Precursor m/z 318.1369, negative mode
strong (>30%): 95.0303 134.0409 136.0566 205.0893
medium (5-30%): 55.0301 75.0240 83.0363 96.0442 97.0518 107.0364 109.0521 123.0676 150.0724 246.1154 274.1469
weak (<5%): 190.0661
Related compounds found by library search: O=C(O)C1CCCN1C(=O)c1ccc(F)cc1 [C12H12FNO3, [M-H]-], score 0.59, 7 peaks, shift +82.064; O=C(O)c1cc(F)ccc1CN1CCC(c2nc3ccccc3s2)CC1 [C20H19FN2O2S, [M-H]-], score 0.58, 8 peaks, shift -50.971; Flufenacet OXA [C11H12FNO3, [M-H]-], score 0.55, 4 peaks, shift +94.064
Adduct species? [M-H]-
MolecularFormula: C15H18FN5O2
For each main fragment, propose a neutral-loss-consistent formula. 274.1469 C14H17FN5-; 150.0724 C9H9FN-; 136.0566 C8H7FN-; 134.0409 C8H5FN-; 95.0303 C6H4F-
What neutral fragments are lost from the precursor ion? CO2 (carbon dioxide) to 274.1469
What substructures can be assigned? carboxylic acid, tertiary amine, benzene ring, piperazine, aryl fluoride
Deduced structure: Cn1cnnc1N1CCN(C(C(=O)O)c2ccc(F)cc2)CC1
MS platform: Orbitrap ID-X, MSn scans merged into one pseudo-MS2
CE: NCE 15/20/40/60 merged
